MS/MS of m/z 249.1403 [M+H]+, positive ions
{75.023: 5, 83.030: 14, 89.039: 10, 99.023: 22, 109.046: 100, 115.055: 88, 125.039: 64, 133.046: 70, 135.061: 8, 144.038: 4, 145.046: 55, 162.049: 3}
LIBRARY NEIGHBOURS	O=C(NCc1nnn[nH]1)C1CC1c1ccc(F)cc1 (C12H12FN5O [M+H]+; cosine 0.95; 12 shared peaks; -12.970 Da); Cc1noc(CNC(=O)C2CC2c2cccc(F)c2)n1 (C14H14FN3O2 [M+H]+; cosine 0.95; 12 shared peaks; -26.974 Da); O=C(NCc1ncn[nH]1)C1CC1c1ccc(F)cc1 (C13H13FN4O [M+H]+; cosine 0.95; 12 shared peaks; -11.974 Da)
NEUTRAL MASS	248.1325
FORMULA	C14H17FN2O
PRECURSOR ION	C14H18FN2O+
FRAGMENTS	162.049 C10H7FO+; 145.046 C10H6F+; 144.038 C10H5F+; 135.061 C9H8F+; 133.046 C9H6F+; 109.046 C7H6F+; 99.023 C8H3+; 75.023 C6H3+
SMILES	NC1CCN(C(=O)C2CC2c2cccc(F)c2)C1
INSTRUMENT	Bruker timsTOF Pro 2
COLLISION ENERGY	60 eV
CCS	159.8
